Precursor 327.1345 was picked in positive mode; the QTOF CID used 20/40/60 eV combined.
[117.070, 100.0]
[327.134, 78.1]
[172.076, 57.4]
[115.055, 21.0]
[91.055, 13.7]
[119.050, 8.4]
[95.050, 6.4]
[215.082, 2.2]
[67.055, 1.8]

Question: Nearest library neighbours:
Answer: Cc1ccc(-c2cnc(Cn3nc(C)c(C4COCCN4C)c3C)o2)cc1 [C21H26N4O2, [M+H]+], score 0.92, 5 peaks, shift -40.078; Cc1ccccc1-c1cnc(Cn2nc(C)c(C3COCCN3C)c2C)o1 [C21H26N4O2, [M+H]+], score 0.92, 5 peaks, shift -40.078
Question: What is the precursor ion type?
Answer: [M+H]+
Question: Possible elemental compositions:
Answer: C18H18N2O4 (+1.7 ppm), C8H20Cl2N10 (+7.0 ppm), C14H24ClFO5 (-7.4 ppm); 54 CHNOPSFCl formulas within 10 ppm
Question: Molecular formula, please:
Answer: C18H18N2O4
Question: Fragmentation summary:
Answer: 172.076 C11H10NO+, 95.050 C6H7O+, 91.055 C7H7+
Question: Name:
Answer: 3-{[5-(4-methylphenyl)-1,3-oxazol-2-yl]methyl}-1-oxa-3-azaspiro[4.4]nonane-2,4-dione
Question: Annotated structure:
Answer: n1cc(-c2ccc(C)cc2)oc1CN1C(=O)OC2(CCCC2)C1=O
